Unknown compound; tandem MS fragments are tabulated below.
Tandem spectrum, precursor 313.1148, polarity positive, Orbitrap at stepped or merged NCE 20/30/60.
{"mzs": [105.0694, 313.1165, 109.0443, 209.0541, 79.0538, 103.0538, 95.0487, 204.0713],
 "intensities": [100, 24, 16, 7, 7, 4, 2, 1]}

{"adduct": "[M]+", "diagnostic_ions": "109.0443 = fluorobenzyl", "formula": "C15H20FNO3S", "rdbe": "6", "groups": "methoxy, sulfonamide, benzene ring, aryl fluoride", "smiles": "COc1cc(S(=O)(=O)NCCC2=CCCCC2)ccc1F"}
